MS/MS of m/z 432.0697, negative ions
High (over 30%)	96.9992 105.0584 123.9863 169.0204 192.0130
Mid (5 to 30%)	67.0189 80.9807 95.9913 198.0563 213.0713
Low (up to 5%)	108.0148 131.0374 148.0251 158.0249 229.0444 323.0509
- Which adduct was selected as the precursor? [M-H]-
- what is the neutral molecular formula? C19H19N3O5S2
- Elemental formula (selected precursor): C19H18N3O5S2-
- What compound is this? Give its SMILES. Cc1ccc(S(=O)(=O)N(C)C)cc1NC(=O)c1ccc(NC(=O)c2ccco2)s1
- Instrument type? Bruker timsTOF Pro 2
- Which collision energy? 60 eV
- Collision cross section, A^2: 207.3
